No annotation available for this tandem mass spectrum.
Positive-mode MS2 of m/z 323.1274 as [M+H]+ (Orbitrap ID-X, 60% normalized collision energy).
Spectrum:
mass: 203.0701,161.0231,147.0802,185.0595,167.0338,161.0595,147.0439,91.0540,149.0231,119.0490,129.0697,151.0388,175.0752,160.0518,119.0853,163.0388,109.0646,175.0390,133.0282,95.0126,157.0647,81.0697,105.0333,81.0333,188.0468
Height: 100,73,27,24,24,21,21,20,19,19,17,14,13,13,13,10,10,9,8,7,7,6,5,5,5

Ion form [M+H]+; neutral M computed as 323.1274 - 1.0073 = 322.1201.
5 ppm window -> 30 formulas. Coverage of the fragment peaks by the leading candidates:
C20H18O4 -1.2 ppm, 100%
C14H19N4O3P +2.0 ppm, 95%
C17H19FO5 -4.7 ppm, 100%
Parsimony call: C20H18O4 (-1.2 ppm, RDBE 12) beats C17H19FO5, which covers the fragments equally but needs more heteroatom kinds.
With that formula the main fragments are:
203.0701 C12H11O3+, loss of C8H8O
185.0595 C12H9O2+, loss of C8H10O2
161.0595 C10H9O2+, loss of C10H10O2
161.0231 C9H5O3+, loss of C11H14O
147.0802 C10H11O+, loss of C10H8O3
Compound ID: Isobavachromene; molecular formula C20H18O4; SMILES CC1(C)C=Cc2c(ccc(C(=O)C=Cc3ccc(O)cc3)c2O)O1
How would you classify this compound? Phenylpropanoids and polyketides / Linear 1,3-diarylpropanoids
Most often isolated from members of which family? Moraceae
